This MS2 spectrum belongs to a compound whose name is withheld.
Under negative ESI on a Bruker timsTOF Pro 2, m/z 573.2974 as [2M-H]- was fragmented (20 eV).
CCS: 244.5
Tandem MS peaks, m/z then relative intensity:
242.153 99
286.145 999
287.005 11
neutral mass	287.1521
precursor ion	C34H41N2O6-
fragments	286.145 C17H20NO3-, 242.153 C16H20NO-
formula	C17H21NO3
rdbe	8
groups	carboxylic acid; tertiary amine; benzene ring; furan
smiles	Cc1c(CN(C)C(C(=O)O)C2CC2)oc2c(C)cccc12
